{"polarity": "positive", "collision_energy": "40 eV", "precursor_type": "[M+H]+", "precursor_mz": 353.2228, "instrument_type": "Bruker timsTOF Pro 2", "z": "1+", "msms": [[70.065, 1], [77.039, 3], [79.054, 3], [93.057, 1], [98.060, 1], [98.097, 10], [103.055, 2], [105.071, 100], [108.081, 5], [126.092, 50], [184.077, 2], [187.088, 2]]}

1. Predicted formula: C22H28N2O2
2. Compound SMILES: Cc1cccc(COc2ccc(CNC(=O)C3CCN(C)CC3)cc2)c1
